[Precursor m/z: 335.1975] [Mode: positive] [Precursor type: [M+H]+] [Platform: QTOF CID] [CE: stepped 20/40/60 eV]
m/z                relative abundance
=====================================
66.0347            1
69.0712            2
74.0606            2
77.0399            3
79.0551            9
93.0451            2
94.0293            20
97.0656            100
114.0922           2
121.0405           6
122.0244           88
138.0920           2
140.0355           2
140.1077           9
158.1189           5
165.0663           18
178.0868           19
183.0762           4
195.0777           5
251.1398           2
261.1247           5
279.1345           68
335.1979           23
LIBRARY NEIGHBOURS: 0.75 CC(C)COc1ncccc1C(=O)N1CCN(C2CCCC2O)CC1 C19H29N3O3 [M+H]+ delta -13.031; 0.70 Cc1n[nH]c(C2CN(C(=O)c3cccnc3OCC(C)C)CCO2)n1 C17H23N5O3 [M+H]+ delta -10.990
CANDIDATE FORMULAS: C11H23F5N6 (-0.6 ppm), C17H31ClO4 (-2.6 ppm), C18H26N2O4 (+2.9 ppm), C13H24F2N6O2 (-8.0 ppm), C15H27F5O2 (-8.7 ppm); 28 CHNOPSFCl formulas within 10 ppm
FORMULA: C18H26N2O4
PRECURSOR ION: C18H27N2O4+
FRAGMENTS: 279.1345 C14H19N2O4+; 122.0244 C6H4NO2+; 97.0656 C6H9O+
SMILES: O1CCN(C(=O)c2cccnc2OCC(C)C)CC12CCCOC2
